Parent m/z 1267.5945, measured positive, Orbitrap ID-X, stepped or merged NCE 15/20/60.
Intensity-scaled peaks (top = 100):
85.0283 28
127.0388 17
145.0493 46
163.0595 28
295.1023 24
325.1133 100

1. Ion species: [M+H]+
2. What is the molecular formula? C59H94O29
3. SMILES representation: CC1(C)CCC2(C(=O)OC3OC(COC4OC(CO)C(O)C(O)C4OC4OC(CO)C(O)C(O)C4O)C(O)C(OC4OC(CO)C(O)C(O)C4O)C3O)CCC3(C)C(=CCC4C5(C)CCC(OC6OCC(O)C(O)C6O)C(C)(C(=O)O)C5CCC43C)C2C1
4. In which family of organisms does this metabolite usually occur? Caryophyllaceae
